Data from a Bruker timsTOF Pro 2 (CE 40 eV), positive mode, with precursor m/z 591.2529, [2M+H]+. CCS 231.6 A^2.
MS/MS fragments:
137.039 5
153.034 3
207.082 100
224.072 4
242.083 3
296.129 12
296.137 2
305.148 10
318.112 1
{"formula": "C15H18FNO4", "smiles": "CN(CC(=O)O)C(=O)c1ccc(F)c(COCC2CC2)c1"}
